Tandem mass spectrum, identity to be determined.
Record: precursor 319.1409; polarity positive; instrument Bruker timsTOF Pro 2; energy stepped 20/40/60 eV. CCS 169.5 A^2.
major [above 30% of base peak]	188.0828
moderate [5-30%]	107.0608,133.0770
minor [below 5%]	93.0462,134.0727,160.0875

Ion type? [M+H]+. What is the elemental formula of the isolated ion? C15H19N4O4+. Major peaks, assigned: 188.0828 C10H10N3O+; 160.0875 C9H10N3+. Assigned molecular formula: C15H18N4O4. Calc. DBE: 9. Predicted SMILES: Cc1cc(C)n2nc(C)c(C(=O)N3CCOC(C(=O)O)C3)c2n1.
